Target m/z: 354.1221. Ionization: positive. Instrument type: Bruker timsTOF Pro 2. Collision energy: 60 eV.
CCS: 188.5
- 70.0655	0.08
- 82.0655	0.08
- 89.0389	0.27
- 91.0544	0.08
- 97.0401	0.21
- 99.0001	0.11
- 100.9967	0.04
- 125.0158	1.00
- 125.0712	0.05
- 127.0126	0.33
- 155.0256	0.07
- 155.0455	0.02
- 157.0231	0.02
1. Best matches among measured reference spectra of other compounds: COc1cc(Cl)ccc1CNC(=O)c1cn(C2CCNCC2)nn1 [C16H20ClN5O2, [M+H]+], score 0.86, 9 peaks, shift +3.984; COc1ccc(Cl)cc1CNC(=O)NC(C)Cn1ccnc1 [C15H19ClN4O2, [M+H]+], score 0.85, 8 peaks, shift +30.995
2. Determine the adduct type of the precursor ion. [M+H]+
3. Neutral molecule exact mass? 353.1142
4. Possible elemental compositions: C13H21ClFN3O5 (-1.6 ppm), C9H17ClF5N7 (-1.7 ppm), C16H20ClN3O4 (+1.7 ppm), C14H24FNO4S2 (+4.9 ppm); 82 CHNOPSFCl formulas within 10 ppm
5. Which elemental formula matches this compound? C16H20ClN3O4
6. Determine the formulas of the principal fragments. 125.0158 C7H6Cl+, 97.0401 C4H5N2O+, 89.0389 C7H5+
7. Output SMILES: COc1ccc(Cl)cc1CNC(=O)N1CCC2(CC1)NC(=O)CO2
